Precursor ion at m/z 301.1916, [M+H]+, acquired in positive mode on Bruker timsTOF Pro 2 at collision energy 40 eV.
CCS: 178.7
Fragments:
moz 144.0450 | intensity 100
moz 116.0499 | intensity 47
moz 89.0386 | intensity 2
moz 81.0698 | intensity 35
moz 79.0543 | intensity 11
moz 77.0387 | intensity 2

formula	C18H24N2O2
precursor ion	C18H25N2O2+
fragments	144.0450 C9H6NO+; 116.0499 C8H6N+; 81.0698 C6H9+; 79.0543 C6H7+
rdbe	8
smiles	C1(NC(=O)c2cccc3cc[nH]c23)CC(OC(C)C)C1(C)C
